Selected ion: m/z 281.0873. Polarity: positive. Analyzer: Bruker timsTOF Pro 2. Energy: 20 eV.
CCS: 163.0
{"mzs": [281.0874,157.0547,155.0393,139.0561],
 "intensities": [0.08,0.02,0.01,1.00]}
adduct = [M+H]+
formula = C12H13FN4OS
groups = methoxy; thioether; benzene ring; pyrimidine; aryl fluoride
smiles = COc1ccc(CSc2nc(N)cc(N)n2)cc1F
name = 2-{[(3-fluoro-4-methoxyphenyl)methyl]sulfanyl}pyrimidine-4,6-diamine
